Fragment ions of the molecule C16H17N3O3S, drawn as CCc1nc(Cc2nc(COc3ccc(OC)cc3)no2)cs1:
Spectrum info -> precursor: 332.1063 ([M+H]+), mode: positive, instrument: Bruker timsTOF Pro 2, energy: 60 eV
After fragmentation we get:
70.996 503
77.039 999
92.026 452
95.037 289
95.050 323
109.065 334
110.061 733
119.037 401
126.038 956
134.061 539
149.072 338
162.055 383
